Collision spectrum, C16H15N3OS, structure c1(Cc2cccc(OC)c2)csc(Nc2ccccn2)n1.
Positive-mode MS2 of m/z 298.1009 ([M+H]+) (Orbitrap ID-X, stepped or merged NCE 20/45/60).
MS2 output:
S 30-100%: 298.1010 [C16H16N3OS+]; 121.0646 [C8H9O+]. M 5-30%: 190.0433 [C9H8N3S+]; 91.0540 [C7H7+]; 161.0834; 177.0363; 160.0756. W 0-5%: 146.0598; 120.0555; 96.0442; 163.0324; 194.0633; 105.0445; 137.0166; 130.0651.
